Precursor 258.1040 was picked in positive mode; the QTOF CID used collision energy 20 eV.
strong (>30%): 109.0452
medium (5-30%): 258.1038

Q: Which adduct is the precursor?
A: [M+H]+
Q: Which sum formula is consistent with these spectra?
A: C14H12FN3O
Q: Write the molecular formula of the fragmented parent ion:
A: C14H13FN3O+
Q: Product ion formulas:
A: 109.0452 C7H6F+
Q: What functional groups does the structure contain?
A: nitrile; benzene ring; aryl fluoride
Q: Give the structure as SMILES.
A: C=C(C)c1nc(C#N)c(NCc2ccc(F)cc2)o1
